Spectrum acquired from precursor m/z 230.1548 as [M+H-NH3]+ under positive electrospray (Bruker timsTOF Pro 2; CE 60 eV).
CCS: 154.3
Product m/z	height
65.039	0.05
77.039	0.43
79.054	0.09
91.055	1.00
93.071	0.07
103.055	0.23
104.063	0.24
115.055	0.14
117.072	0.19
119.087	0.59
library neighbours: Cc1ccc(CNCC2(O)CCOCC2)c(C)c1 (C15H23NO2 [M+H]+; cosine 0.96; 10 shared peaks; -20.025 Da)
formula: C15H22N2O
fragments: 119.087 C9H11+, 117.072 C9H9+, 115.055 C9H7+, 104.063 C8H8+, 103.055 C8H7+, 93.071 C7H9+, 91.055 C7H7+, 77.039 C6H5+
groups: amide, primary amine, benzene ring
smiles: Cc1ccc(C)c(CC(=O)NCC(N)C2CC2)c1
